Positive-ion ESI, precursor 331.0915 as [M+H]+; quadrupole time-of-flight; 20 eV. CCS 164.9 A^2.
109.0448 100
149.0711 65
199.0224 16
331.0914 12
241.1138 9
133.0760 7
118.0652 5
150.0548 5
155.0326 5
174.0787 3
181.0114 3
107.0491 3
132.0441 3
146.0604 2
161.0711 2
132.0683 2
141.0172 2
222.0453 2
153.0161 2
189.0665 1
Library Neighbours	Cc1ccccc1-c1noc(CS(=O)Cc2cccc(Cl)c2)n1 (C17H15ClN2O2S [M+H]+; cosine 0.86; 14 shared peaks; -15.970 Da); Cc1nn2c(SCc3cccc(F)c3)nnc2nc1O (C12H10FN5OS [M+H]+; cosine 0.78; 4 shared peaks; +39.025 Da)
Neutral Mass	330.0838
Formula	C17H15FN2O2S
Diagnostic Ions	109.0448 = fluorobenzyl
Name	5-{[(3-fluorophenyl)methanesulfinyl]methyl}-3-(2-methylphenyl)-1,2,4-oxadiazole
Smiles	Cc1ccccc1-c1noc(CS(=O)Cc2cccc(F)c2)n1
